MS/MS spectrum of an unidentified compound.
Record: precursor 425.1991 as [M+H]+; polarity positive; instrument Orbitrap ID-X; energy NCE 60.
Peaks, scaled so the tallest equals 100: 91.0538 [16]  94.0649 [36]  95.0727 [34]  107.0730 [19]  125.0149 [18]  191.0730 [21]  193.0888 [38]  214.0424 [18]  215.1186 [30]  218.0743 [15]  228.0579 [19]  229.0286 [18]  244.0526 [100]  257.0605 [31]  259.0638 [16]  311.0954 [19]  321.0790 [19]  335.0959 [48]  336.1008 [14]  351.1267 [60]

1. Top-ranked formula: C25H29ClN2O2
2. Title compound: Cav 2.2 blocker 1
3. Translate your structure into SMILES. COc1ccccc1-n1nc(C2CC(C)(C)OC(C)(C)C2)cc1-c1ccc(Cl)cc1
